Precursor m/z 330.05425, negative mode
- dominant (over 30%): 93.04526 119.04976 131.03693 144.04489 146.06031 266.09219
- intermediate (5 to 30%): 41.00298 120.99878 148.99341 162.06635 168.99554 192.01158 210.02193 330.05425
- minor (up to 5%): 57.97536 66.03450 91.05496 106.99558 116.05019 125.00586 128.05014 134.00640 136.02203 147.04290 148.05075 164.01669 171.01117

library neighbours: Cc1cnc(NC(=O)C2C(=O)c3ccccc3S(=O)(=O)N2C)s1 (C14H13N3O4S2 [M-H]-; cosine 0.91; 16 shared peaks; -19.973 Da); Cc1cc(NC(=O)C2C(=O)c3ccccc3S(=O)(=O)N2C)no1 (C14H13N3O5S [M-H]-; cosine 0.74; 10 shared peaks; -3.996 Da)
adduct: [M-H]-
neutral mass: 331.0627
formula: C15H13N3O4S
fragments: 266.09219 C15H12N3O2-; 146.06031 C9H8NO-; 131.03693 C8H5NO-; 119.04976 C8H7O-; 93.04526 C5H5N2-
neutral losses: O2S (sulfur dioxide) to 266.09219
smiles: CN1C(C(=O)Nc2ccccn2)=C(O)c2ccccc2S1(=O)=O
name: piroxicam
instrument: Orbitrap ID-X, MSn scans merged into one pseudo-MS2
collision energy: stepped or merged NCE 20/30/40/60
